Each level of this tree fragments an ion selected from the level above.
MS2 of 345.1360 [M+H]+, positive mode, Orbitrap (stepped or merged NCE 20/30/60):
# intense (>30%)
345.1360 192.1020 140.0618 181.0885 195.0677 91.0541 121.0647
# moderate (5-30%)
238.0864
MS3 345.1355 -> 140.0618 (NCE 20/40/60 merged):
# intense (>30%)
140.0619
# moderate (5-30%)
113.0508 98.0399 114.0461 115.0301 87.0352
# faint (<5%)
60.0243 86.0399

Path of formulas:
C17H18FN4O3+ -(C11H11NO3)-> C6H7FN3+
Formula	C17H17FN4O3
Smiles	Cc1ccccc1OCC(=O)N1CCN(c2ncc(F)cn2)C(=O)C1
